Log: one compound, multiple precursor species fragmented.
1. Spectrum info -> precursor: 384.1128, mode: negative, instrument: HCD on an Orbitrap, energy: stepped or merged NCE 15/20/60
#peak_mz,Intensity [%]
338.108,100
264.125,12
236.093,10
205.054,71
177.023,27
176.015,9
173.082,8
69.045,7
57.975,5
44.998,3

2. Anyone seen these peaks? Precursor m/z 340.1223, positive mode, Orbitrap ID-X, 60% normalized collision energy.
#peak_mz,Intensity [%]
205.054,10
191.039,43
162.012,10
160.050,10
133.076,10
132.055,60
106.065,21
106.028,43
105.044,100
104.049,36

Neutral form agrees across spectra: 339.1146 from 384.1128 as [M+HCOO]-, 339.1150 from 340.1223 as [M+H]+.
Q: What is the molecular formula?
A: C17H17N5OS
Q: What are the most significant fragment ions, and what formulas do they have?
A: from the [M+HCOO]- precursor, 338.108 C17H16N5OS-, 205.054 C9H9N4S-, 57.975 CNS-
Q: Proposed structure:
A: CCn1c(SCC(=O)Nc2ccccc2)nnc1-c1cccnc1
